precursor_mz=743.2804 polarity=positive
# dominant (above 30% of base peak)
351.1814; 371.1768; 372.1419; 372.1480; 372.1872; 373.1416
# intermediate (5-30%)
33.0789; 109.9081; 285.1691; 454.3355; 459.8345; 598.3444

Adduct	[2M+H]+
Neutral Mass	371.1369
Formula	C20H21NO6
Smiles	CCOc1cc(C(=O)NC2COc3ccccc3C2)ccc1OCC(=O)O
Instrument	Bruker timsTOF Pro 2
Collision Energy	20 eV
Ccs	271.1
